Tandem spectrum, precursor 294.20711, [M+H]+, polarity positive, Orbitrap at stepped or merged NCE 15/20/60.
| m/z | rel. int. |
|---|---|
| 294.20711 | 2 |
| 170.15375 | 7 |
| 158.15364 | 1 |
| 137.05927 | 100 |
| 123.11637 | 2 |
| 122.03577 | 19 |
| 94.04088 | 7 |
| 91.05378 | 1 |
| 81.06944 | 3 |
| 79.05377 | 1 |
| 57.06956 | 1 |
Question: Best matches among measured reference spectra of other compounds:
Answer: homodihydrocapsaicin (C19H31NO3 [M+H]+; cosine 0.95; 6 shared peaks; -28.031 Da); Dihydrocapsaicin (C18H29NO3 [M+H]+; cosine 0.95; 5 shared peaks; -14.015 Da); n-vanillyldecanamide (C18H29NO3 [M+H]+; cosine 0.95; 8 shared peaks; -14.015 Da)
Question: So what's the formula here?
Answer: C17H27NO3
Question: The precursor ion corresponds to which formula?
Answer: C17H28NO3+
Question: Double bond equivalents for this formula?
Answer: 5
Question: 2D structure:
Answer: COc1cc(CNC(=O)CCCCCC(C)C)ccc1O
Question: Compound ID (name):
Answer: Nordihydrocapsaicin
